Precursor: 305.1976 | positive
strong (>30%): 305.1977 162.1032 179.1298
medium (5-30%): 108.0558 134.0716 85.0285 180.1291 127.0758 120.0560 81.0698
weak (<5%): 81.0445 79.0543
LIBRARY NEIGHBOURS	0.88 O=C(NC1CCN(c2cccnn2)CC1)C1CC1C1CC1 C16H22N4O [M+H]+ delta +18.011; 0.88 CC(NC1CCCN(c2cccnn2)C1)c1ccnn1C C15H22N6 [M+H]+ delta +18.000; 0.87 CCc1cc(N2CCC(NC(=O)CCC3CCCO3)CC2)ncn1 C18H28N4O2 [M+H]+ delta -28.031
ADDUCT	[M+H]+
NEUTRAL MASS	304.1899
CANDIDATE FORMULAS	C9H24N10S (-0.9 ppm), C16H24N4O2 (+1.3 ppm), C15H29ClN2O2 (-4.7 ppm), C11H24F4N4O (+5.6 ppm); 12 CHNOPSFCl formulas within 10 ppm
FORMULA	C16H24N4O2
PRECURSOR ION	C16H25N4O2+
SMILES	C1(CCC(=O)NC2CCCN(c3cccnn3)C2)CCCO1
INSTRUMENT	Bruker timsTOF Pro 2
COLLISION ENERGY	20/40/60 eV combined
CCS	169.1
